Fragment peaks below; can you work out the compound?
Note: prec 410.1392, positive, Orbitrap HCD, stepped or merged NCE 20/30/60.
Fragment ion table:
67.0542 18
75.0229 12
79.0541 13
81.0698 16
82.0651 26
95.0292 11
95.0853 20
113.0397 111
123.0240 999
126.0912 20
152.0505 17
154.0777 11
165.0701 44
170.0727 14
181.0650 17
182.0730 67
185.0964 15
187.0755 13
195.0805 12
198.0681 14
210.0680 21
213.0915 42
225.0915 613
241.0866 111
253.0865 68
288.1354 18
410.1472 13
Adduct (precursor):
[M+H]+
Predicted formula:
C23H20FNO5
Write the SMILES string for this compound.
COc1ccc2cc(OCC3(C(=O)O)CN(C(=O)c4ccc(F)cc4)C3)ccc2c1
